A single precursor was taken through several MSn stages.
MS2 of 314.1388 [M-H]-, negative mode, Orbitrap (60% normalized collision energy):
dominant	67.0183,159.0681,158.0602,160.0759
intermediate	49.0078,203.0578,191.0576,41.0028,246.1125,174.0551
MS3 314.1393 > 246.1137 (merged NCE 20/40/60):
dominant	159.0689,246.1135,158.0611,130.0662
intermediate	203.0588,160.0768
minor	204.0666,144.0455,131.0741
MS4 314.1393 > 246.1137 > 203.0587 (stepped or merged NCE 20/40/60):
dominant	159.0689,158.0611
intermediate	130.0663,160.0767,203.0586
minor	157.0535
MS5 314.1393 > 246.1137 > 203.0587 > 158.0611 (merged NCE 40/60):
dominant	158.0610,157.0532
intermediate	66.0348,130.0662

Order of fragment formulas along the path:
C18H20NO4- -(C4H4O)-> C14H16NO3- -(C3H7)-> C11H9NO3- -(CHO2)-> C10H8NO-
Write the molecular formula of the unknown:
C18H21NO4
Molecular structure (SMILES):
CC1=C(C(=O)OC(C)C)C(c2ccco2)C2=C(CCCC2=O)N1
